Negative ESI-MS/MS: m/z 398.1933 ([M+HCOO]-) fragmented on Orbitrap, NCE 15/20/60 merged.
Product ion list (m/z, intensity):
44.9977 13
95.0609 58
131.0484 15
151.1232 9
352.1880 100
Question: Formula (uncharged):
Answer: C18H23N7O
Question: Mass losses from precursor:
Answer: CH2O2 (formic acid from the adduct) to 352.1880
Question: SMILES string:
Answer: CCc1c(C(=O)Nc2cccc(-c3nnnn3C)c2)cnn1C(C)(C)C
